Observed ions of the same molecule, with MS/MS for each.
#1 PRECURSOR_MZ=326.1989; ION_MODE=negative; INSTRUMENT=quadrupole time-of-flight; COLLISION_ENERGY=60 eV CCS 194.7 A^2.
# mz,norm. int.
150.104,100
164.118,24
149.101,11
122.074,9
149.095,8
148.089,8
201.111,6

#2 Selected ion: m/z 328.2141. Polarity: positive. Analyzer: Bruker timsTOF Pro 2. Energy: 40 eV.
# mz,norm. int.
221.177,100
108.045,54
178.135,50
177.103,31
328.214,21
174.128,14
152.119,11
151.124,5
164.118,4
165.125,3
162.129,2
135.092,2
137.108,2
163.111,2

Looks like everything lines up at 327.2062 from 326.1989 as [M-H]-; 327.2068 from 328.2141 as [M+H]+ neutral.
{"formula": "C18H25N5O", "fragments": "from the [M+H]+ precursor, 221.177 C12H21N4+; 178.135 C10H16N3+; 177.103 C10H13N2O+; 152.119 C8H14N3+; 108.045 C6H6NO+", "smiles": "Cc1cc(N2CCN(C(=O)c3c[nH]cc3C)CC2)nc(C(C)C)n1", "name": "4-methyl-6-[4-(4-methyl-1H-pyrrole-3-carbonyl)piperazin-1-yl]-2-(propan-2-yl)pyrimidine"}
